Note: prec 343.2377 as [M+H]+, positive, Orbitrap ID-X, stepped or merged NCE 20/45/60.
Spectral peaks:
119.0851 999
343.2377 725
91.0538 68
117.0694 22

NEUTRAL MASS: 342.2307
FORMULA: C21H30N2O2
FRAGMENTS: 119.0851 C9H11+; 91.0538 C7H7+
RDBE: 8
GROUPS: lactam, tertiary amine, benzene ring, piperidine, morpholine, pyrrolidine
SMILES: Cc1ccc(C)c(CN2C3CCC2CC2(C3)CN(C)C(=O)C(C)O2)c1
